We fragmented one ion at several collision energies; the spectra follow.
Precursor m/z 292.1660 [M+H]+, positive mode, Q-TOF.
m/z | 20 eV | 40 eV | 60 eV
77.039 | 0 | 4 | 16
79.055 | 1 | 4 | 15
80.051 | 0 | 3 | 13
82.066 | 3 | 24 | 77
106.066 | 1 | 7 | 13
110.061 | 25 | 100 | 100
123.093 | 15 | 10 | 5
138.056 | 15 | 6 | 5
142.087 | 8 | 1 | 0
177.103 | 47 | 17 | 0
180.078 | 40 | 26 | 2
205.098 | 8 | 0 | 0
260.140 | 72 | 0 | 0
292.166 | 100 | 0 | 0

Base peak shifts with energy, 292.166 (C15H22N3O3+) first, then 110.061 (C6H8NO+) at the top of the ramp.
Question: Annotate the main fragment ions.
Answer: 260.140 C14H18N3O2+, 180.078 C8H10N3O2+, 177.103 C10H13N2O+, 123.093 C7H11N2+, 110.061 C6H8NO+, 82.066 C5H8N+, 80.051 C5H6N+, 79.055 C6H7+
Question: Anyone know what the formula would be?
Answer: C15H21N3O3
Question: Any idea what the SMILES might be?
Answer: C=C1CC(C)(c2noc(C3CC(=O)N(CCOC)C3)n2)C1
Question: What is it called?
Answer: 1-(2-methoxyethyl)-4-[3-(1-methyl-3-methylidenecyclobutyl)-1,2,4-oxadiazol-5-yl]pyrrolidin-2-one
